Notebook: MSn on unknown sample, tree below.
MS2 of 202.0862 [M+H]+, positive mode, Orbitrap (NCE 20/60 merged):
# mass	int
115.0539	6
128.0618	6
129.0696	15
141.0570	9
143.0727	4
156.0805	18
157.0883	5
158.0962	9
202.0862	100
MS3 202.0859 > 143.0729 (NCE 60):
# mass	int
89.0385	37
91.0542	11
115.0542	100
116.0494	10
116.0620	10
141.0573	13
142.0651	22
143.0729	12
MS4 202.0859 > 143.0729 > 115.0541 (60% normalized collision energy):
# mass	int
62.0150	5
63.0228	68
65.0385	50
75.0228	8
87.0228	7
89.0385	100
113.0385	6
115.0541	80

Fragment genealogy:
C12H12NO2+ -(C2H3O2)-> C10H9N+ -(CH2N)-> C9H7+
Write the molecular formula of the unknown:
C12H11NO2
Write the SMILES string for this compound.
Cc1ccc2nc(C)c(C(=O)O)cc2c1
Compound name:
2,6-Dimethylquinoline-3-carboxylic acid
